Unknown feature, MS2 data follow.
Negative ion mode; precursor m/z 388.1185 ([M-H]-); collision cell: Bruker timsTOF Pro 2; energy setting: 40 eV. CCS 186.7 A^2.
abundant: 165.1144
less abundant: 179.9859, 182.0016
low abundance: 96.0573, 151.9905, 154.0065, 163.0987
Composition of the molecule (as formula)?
C18H20ClN5O3
SMILES:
Cc1nc(C2CCCN(C(=O)CN3C(=O)COc4ccc(Cl)cc43)C2)n[nH]1
